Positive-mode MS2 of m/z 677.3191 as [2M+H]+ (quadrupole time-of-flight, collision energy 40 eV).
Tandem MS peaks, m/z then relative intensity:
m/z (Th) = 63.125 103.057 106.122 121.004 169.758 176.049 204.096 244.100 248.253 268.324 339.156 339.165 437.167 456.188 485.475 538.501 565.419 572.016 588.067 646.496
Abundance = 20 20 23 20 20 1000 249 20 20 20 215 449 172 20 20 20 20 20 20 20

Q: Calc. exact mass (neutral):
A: 338.1543
Q: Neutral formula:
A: C19H19FN4O
Q: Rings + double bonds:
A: 12
Q: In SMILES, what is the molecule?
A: Cn1cc(C(=O)N2CCC(c3ccncn3)CC2)c2cc(F)ccc21
